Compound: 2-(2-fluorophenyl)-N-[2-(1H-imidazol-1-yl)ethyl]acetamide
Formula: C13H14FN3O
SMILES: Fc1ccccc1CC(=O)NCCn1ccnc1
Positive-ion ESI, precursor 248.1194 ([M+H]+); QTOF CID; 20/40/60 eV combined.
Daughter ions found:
**Intense (> 30 %)** 180.083 [C10H11FNO+] 109.046 [C7H6F+]
**Moderate (5–30 %)** 83.030
**Faint (≤ 5 %)** 69.045 [C3H5N2+] 248.119 [C13H15FN3O+]
Ion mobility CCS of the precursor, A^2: 150.9
